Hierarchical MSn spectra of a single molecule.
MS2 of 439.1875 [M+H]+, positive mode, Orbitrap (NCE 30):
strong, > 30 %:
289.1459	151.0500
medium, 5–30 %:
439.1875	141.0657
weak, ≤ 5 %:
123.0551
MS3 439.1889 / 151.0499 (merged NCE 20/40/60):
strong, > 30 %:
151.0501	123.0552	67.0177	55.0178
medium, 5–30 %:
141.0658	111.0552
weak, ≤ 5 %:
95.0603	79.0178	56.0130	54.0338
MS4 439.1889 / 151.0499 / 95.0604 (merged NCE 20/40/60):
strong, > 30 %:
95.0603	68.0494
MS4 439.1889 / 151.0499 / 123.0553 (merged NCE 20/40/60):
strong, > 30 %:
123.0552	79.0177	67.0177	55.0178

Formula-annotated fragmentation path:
C22H24FN6O3+, minus C15H17FN4O gives C7H7N2O2+, minus C2O2 gives C5H7N2+
C22H24FN6O3+, minus C15H17FN4O gives C7H7N2O2+, minus CO gives C6H7N2O+
formula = C22H23FN6O3
smiles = C1CN(c2ncnc(-c3ccc(OC)cc3)c2F)CCN1C(=O)Cn1cnc(C)cc1=O
